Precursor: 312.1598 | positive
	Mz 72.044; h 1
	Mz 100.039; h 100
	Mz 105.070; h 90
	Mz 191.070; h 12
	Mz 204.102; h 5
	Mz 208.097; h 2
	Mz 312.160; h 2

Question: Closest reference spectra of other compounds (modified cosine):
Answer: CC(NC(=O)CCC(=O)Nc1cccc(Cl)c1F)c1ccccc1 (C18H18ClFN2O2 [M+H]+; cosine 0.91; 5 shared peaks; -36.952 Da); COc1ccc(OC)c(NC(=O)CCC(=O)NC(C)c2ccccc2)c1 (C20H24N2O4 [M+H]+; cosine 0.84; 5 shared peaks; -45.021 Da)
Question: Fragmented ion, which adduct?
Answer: [M+H]+
Question: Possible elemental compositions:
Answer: C19H21NO3 (+1.2 ppm), C16H22FNO4 (-2.5 ppm), C14H22ClN5O (+4.0 ppm), C9H22FN7O2S (-4.7 ppm); 14 CHNOPSFCl formulas within 5 ppm
Question: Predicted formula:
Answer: C19H21NO3
Question: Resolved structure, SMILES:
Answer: Cc1ccc(OC(=O)CCC(=O)NC(C)c2ccccc2)cc1
Question: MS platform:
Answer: Orbitrap ID-X
Question: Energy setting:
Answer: 20% (normalized)
